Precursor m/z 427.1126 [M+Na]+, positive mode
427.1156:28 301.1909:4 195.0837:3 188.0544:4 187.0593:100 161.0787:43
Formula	C18H18F2N6OS
Fragments	188.0544 C6H7N5NaO+, 187.0593 C7H8N4NaO+
Groups	urea; benzene ring; thiazole; aryl fluoride
Smiles	Cc1nc(NC(=O)NCc2nnc3n2CCC3)sc1Cc1ccc(F)cc1F
Instrument	Bruker timsTOF Pro 2
Collision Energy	stepped 20/40/60 eV
Ccs	209.5
